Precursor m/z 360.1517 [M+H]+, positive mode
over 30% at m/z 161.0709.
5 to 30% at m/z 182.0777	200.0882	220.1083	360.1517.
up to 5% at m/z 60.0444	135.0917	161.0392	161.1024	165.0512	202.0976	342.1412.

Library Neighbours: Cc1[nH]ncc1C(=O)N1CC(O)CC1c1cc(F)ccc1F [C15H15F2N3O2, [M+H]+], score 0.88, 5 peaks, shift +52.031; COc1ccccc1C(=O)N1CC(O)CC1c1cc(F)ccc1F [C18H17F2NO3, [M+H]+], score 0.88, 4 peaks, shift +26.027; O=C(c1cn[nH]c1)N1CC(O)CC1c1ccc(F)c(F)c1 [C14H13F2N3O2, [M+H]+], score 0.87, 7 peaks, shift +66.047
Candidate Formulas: C19H19F2N3O2 (-0.3 ppm), C22H18FN3O (+2.9 ppm), C12H26ClN3O7 (-4.2 ppm), C17H24F2NO3P (-4.9 ppm); 38 CHNOPSFCl formulas within 5 ppm
Formula: C19H19F2N3O2
Smiles: C1(c2ccc(F)c(F)c2)CC(O)CN1C(=O)Nc1ccc2c(n1)CCC2
Instrument: Orbitrap ID-X
Collision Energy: NCE 30
